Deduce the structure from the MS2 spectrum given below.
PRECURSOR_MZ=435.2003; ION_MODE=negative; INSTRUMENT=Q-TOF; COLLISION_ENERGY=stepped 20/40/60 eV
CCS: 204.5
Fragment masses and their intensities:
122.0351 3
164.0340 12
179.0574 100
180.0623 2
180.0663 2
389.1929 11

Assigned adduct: [M+HCOO]-. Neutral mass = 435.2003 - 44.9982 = 390.2021 Da.
Accurate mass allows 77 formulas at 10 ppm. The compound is C18H26N6O4 (+1.4 ppm, 9 rings plus double bonds).
Here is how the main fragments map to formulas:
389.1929 C18H25N6O4-, loss of formic acid from the adduct (CH2O2)
179.0574 C7H7N4O2-, loss of C12H20N2O4
Match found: C18H26N6O4 / CC(NC(=O)CCCn1cnc2c1c(=O)n(C)c(=O)n2C)C(=O)N1CCCC1
